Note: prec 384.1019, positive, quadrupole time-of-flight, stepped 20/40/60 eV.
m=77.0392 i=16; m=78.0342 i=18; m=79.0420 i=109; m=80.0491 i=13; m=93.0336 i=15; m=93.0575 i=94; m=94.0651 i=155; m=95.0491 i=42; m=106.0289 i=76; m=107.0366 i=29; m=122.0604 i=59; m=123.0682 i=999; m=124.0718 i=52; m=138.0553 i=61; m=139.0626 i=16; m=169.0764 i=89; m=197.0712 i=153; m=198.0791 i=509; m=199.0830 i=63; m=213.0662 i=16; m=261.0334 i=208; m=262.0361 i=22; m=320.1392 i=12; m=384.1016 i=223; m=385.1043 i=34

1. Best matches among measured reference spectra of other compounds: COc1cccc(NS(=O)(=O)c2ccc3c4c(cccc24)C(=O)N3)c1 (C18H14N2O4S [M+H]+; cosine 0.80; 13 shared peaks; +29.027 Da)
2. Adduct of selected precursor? [M+H]+
3. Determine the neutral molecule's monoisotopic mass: 383.0940
4. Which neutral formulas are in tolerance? C19H17N3O4S (+1.7 ppm), C13H20Cl2F5N3 (-2.1 ppm), C20H18FN3S2 (+5.2 ppm); 147 CHNOPSFCl formulas within 10 ppm
5. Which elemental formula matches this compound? C19H17N3O4S
6. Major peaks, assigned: 261.0334 C12H9N2O3S+; 197.0712 C12H9N2O+; 169.0764 C11H9N2+; 123.0682 C7H9NO+; 106.0289 C6H4NO+; 94.0651 C6H8N+; 93.0575 C6H7N+; 79.0420 C5H5N+
7. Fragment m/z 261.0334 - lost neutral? C7H9NO
8. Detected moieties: amide; methoxy; aniline nitrogen; sulfonamide; benzene ring; pyridine
9. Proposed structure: COc1cccc(NS(=O)(=O)c2ccc(NC(=O)c3ccncc3)cc2)c1
10. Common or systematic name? N-{4-[(3-methoxyphenyl)sulfamoyl]phenyl}pyridine-4-carboxamide
